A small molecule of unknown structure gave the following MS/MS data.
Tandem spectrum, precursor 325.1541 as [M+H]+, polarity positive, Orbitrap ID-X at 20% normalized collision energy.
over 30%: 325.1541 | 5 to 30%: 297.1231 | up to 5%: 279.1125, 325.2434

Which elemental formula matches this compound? C19H20N2O3. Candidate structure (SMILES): n1cc(C(=O)OCC)c(NCCOC)c2ccc3ccccc3c12.
